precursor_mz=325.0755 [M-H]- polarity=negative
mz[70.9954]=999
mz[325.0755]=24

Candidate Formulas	C16H14N4O2S (-3.0 ppm), C17H20Cl2O2 (-3.9 ppm), C9H19F4N2O2PS (-4.1 ppm), C13H16Cl2N6 (+4.4 ppm); 40 CHNOPSFCl formulas within 5 ppm
Formula	C16H14N4O2S
Smiles	Cc1nnsc1C(=O)NCc1cccc(Oc2ccccn2)c1
Instrument	Orbitrap ID-X
Collision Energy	NCE 20
